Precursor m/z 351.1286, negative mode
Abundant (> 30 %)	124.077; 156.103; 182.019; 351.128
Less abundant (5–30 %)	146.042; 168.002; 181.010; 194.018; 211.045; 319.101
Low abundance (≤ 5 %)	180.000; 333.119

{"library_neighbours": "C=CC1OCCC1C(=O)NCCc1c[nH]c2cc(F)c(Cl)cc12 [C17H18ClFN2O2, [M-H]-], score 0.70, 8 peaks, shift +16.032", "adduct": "[M-H]-", "formula": "C18H22ClFN2O2", "precursor_ion": "C18H21ClFN2O2-", "fragments": "319.101 C17H17ClFN2O-; 182.019 C9H6ClFN-; 168.002 C8H4ClFN-; 156.103 C8H14NO2-; 124.077 C7H10NO-", "neutral_losses": "CH4O (methanol) to 319.101", "groups": "amide, methoxy, benzene ring, indole, aryl fluoride, aryl chloride", "smiles": "COC1CCCC(C(=O)NCCc2c[nH]c3cc(F)c(Cl)cc23)C1", "instrument": "Bruker timsTOF Pro 2", "collision_energy": "40 eV", "ccs": "180.3"}
